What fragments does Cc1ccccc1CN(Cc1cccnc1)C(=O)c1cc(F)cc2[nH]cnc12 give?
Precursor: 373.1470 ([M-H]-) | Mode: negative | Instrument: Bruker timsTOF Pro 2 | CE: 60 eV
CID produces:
133.021 = 22 (C7H2FN2-)
134.028 = 100 (C7H3FN2-)
CCS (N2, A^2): 187.7
